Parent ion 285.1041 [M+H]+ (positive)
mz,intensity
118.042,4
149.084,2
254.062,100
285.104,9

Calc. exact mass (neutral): 284.0961
Top-ranked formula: C16H13FN2O2
Top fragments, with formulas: 254.062 C15H9FNO2+; 118.042 C8H6O+
What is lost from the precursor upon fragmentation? CH5N (methylamine) to 254.062
Identify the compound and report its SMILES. CNC(=O)c1cccc(COc2cccc(F)c2C#N)c1
MS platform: Bruker timsTOF Pro 2
Which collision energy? 20 eV
Collision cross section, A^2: 158.2
